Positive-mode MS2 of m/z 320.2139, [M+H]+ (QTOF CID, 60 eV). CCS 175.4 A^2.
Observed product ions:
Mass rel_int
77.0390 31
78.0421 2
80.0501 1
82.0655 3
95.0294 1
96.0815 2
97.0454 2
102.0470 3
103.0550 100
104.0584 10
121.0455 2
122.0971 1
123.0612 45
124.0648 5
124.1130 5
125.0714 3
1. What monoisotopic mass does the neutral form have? 319.2060
2. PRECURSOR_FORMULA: C18H27FN3O+
3. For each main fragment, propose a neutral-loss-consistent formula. 124.1130 C8H14N+; 123.0612 C8H8F+; 77.0390 C6H5+
4. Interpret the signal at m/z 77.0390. C6H5+
5. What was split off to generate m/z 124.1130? C10H13FN2O
6. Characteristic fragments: 77.0390 = phenyl
7. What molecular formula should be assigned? C18H26FN3O
8. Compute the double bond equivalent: 7
9. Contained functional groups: tertiary amine; urea; benzene ring; piperidine; aryl fluoride
10. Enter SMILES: C=CCN1CCC(NC(=O)N(C)C(C)c2ccccc2F)CC1
